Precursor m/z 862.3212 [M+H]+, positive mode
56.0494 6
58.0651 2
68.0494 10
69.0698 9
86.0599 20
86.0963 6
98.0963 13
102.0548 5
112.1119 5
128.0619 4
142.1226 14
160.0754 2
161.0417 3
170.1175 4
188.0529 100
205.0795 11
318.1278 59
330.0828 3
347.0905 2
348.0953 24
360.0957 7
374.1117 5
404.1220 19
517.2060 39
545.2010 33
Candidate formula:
C43H46F3N7O7S
rdbe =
23
Propose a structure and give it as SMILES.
Cc1ncsc1-c1ccc(CNC(=O)C2CC(O)CN2C(=O)C(NC(=O)COCCOc2ccc(-c3cc(Nc4ccc(OC(F)(F)F)cc4)ncn3)cc2)C(C)(C)C)cc1
Instrument:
Orbitrap ID-X
Which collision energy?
NCE 20/30/60 merged
